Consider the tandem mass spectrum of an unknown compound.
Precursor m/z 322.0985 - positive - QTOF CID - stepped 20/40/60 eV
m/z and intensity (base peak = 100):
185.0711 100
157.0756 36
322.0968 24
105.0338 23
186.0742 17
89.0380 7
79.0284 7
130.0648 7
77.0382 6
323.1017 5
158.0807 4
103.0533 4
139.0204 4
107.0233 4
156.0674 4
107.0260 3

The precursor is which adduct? [M+H-NH3]+. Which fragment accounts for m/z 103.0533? C8H7+. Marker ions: 105.0338 = benzoyl, 77.0382 = phenyl. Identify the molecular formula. C18H15FN4O2. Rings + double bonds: 13. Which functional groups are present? amide, benzene ring, pyrazole, aryl fluoride. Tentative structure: NC(=O)c1ccc(NC(=O)c2ccc(Cn3cccn3)cc2)cc1F.
